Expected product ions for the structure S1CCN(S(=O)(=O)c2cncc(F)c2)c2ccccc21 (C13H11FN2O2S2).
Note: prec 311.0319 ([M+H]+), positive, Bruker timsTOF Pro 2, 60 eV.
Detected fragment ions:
70.0215	9
77.0388	4	C6H5+
89.0388	4	C7H5+
90.0469	9	C7H6+
97.0328	100
104.0500	4	C7H6N+
106.0652	6	C7H8N+
109.0114	22
114.0355	5
116.0499	5	C8H6N+
117.0580	63
136.0220	21	C7H6NS+
149.0305	4
150.0370	5	C8H8NS+
